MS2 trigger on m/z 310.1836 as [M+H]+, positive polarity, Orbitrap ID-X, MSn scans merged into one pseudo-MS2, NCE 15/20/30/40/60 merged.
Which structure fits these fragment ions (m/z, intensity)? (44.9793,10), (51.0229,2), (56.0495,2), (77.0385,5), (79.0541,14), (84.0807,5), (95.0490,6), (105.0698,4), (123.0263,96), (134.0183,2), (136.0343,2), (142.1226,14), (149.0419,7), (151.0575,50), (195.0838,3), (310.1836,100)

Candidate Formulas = C17H27NO2S (+0.2 ppm), C9H23N7O5 (+0.8 ppm), C10H27N7S2 (-2.0 ppm), C14H25F2NO4 (+3.7 ppm), C12H22F3N5O (-4.3 ppm); 8 CHNOPSFCl formulas within 5 ppm
Formula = C17H27NO2S
Fragments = 151.0575 C9H11S+, 142.1226 C8H16NO+, 123.0263 C7H7S+, 79.0541 C6H7+, 44.9793 CHS+
Smiles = Cc1ccc(SCCOCCN2CC(C)OC(C)C2)cc1
